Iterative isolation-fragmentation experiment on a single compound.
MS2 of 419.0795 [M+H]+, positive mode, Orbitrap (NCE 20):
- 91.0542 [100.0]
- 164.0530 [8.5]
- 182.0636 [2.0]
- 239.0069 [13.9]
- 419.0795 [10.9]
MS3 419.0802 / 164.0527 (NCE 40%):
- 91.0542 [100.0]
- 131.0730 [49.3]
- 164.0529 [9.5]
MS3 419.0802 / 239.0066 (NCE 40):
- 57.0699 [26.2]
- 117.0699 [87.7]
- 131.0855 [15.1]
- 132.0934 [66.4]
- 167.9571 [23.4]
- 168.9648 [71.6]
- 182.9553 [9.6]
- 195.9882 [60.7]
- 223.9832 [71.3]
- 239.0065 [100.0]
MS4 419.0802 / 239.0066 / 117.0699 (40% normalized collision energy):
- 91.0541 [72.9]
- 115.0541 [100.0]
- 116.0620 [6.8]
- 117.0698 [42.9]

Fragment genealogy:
C20H24BrN2OS+, minus C11H14BrNO gives C9H10NS+
C20H24BrN2OS+, minus C9H12N2S gives C11H12BrO+
Question: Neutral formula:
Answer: C20H23BrN2OS
Question: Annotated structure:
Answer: CN(Cc1ccccc1)C(=S)NC(=O)c1ccc(C(C)(C)C)c(Br)c1
